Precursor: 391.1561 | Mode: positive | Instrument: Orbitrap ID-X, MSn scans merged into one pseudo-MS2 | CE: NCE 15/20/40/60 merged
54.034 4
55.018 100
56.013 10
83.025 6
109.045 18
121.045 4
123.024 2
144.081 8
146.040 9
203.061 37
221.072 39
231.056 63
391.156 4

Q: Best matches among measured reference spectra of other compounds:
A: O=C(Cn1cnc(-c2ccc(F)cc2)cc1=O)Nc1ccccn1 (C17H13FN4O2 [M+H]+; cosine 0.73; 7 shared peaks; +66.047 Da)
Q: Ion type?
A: [M+H]+
Q: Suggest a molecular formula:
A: C22H19FN4O2
Q: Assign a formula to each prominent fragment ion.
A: 231.056 C12H8FN2O2+, 203.061 C11H8FN2O+, 144.081 C10H10N+, 109.045 C7H6F+, 56.013 C2H2NO+, 55.018 C3H3O+, 54.034 C3H4N+
Q: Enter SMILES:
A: O=C(Cn1cnc(-c2ccc(F)cc2)cc1=O)NCCc1c[nH]c2ccccc12
